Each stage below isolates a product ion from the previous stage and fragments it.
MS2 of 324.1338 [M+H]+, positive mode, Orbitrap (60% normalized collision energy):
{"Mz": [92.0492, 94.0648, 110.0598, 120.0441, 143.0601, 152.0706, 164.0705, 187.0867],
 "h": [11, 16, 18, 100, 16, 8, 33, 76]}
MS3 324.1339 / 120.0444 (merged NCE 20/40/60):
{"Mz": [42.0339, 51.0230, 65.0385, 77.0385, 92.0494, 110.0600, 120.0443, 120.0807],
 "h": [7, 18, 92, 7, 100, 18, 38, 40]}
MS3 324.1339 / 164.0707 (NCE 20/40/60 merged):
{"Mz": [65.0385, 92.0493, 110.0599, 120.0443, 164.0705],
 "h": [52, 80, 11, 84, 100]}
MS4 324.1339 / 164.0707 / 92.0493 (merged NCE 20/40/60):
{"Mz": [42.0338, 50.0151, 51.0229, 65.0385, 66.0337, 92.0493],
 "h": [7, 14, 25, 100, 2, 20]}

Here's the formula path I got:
C18H18N3O3+, minus C11H12N2O2 gives C7H6NO+
C18H18N3O3+, minus C9H8N2O gives C9H10NO2+, minus C3H4O2 gives C6H6N+
Question: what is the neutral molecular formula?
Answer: C18H17N3O3
Question: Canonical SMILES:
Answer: c1cccc2nc(C)n(CCOC(=O)c3ccc(C)nc3)c(=O)c12
